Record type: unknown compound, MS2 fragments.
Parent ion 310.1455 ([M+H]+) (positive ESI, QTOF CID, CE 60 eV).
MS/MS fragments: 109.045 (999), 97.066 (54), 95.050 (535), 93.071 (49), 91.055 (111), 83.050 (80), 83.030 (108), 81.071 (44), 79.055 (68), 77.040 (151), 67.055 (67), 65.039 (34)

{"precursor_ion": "C16H21FNO4+", "formula": "C16H20FNO4", "groups": "carboxylic acid; amide; benzene ring; aryl fluoride", "smiles": "O=C(Cc1ccccc1F)NCC(C(=O)O)C1CCOCC1"}
